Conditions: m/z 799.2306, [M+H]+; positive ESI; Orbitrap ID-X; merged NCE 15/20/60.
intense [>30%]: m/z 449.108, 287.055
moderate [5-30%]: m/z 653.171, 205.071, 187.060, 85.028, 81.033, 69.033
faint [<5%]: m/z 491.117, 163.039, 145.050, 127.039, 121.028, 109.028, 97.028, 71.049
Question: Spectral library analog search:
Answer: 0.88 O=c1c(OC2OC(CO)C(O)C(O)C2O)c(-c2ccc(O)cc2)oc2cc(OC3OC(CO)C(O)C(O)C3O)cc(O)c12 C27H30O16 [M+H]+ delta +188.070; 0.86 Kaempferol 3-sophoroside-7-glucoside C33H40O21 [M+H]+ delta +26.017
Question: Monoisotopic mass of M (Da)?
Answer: 798.2219
Question: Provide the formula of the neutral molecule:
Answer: C35H42O21
Question: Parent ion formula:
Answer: C35H43O21+
Question: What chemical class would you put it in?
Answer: Flavonoid glycosides
Question: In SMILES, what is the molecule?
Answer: CC(=O)OCC1OC(Oc2c(-c3ccc(O)cc3)oc3cc(OC4OC(CO)C(O)C(O)C4O)cc(O)c3c2=O)C(OC2OC(C)C(O)C(O)C2O)C(O)C1O
